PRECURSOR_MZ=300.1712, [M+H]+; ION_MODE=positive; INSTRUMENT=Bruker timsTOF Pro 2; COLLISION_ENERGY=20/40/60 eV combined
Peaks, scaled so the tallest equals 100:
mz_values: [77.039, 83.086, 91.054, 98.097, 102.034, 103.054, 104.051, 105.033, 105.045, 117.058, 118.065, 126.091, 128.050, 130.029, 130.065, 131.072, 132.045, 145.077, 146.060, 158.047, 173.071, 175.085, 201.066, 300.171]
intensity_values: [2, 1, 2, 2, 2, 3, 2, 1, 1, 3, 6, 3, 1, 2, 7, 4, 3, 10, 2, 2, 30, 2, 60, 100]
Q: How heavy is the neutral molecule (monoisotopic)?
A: 299.1634
Q: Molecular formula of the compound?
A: C17H21N3O2
Q: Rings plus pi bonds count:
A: 9
Q: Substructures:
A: amide; benzene ring; imidazole
Q: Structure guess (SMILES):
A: Cc1c[nH]c(=O)n1-c1ccc(C(=O)N2CCCCCC2)cc1
